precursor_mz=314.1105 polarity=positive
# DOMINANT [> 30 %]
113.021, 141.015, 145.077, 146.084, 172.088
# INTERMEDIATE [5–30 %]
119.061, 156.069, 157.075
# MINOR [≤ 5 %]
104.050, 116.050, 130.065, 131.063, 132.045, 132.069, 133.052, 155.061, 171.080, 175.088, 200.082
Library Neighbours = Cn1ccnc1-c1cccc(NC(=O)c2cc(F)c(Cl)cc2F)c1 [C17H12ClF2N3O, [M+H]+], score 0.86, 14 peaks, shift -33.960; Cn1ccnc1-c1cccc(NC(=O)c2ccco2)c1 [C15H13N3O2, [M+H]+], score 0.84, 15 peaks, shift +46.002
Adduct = [M+H]+
Formula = C17H13F2N3O
Precursor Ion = C17H14F2N3O+
Fragments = 157.075 C10H9N2+, 141.015 C7H3F2O+, 113.021 C6H3F2+
Smiles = Cn1ccnc1-c1cccc(NC(=O)c2ccc(F)cc2F)c1
Instrument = Bruker timsTOF Pro 2
Collision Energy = 60 eV
Ccs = 174.1
